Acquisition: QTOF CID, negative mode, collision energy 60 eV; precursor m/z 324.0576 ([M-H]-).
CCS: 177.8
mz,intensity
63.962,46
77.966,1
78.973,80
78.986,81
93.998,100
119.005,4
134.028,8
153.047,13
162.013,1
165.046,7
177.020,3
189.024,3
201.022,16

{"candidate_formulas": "C10H6F3N9O (+0.4 ppm), C14H16ClN3O2S (-0.9 ppm), C15H17ClNO3P (+4.4 ppm); 83 CHNOPSFCl formulas within 10 ppm", "formula": "C14H16ClN3O2S", "smiles": "CS(=O)(=O)NC1CCN(c2ccnc3ccc(Cl)cc23)C1"}
